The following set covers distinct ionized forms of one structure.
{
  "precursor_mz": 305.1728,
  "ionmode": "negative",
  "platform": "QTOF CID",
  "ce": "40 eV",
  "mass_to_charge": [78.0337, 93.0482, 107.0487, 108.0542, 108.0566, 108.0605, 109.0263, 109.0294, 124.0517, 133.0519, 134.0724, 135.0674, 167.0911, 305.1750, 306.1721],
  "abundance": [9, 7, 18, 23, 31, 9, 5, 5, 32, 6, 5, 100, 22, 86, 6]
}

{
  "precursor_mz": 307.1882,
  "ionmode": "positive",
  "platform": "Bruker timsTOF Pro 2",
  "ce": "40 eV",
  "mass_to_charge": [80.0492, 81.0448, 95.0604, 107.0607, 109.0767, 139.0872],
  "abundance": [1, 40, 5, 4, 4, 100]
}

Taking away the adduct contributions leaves 306.1801 from 305.1728 as [M-H]-; 306.1809 from 307.1882 as [M+H]+.
{"formula": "C14H22N6O2", "fragments": "from the [M+H]+ precursor, 139.0872 C7H11N2O+, 109.0767 C6H9N2+, 107.0607 C6H7N2+, 95.0604 C5H7N2+, 81.0448 C4H5N2+", "name": "4-[(3S,4S)-4-methoxy-1-{[1-(2-methoxyethyl)-1H-pyrazol-4-yl]methyl}pyrrolidin-3-yl]-1H-1,2,3-triazole", "smiles": "COCCn1cc(CN2CC(OC)C(c3c[nH]nn3)C2)cn1"}
